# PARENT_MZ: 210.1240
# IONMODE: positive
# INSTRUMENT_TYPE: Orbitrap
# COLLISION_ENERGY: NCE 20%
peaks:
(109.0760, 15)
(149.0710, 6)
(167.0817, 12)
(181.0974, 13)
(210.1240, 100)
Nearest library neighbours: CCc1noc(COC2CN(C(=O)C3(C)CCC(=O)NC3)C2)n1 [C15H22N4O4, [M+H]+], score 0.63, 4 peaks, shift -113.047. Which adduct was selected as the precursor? [M+H]+. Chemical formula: C10H15N3O2. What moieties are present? ester; methoxy; secondary amine; pyrrolidine; imidazole. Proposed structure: COC(=O)C1CNCC1c1cncn1C.
